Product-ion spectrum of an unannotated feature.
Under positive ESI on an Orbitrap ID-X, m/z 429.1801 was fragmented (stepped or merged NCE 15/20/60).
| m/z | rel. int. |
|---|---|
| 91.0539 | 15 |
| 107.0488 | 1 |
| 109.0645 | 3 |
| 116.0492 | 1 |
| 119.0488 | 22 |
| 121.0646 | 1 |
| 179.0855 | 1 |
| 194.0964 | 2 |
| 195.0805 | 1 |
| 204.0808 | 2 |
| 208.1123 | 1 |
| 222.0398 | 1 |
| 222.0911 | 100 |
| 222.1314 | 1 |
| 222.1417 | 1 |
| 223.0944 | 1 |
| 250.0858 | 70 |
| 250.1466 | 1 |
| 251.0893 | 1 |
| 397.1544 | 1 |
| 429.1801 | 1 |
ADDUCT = [M+H]+
FORMULA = C26H24N2O4
SMILES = COC(=O)C(Cc1ccccc1)NC(=O)C(c1ccccc1)N1Cc2ccccc2C1=O
